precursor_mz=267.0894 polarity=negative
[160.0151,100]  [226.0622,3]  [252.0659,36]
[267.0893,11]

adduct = [M-H]-
neutral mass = 268.0960
formula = C14H12N4O2
fragments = 252.0659 C13H8N4O2-; 160.0151 C7H2N3O2-
smiles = Cc1noc2ncc(NC(=O)Cc3cccnc3)cc12
instrument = Bruker timsTOF Pro 2
collision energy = 20 eV
